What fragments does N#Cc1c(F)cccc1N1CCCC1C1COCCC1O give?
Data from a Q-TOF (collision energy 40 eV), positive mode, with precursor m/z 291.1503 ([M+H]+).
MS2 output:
<mzs>149.051 189.083 172.056 147.036 163.067 122.041 79.055 81.070 227.098 175.068 215.098 162.072 187.069 203.098 91.055</mzs>
<intensities>999 801 554 301 133 115 115 86 74 69 65 65 64 64 63</intensities>
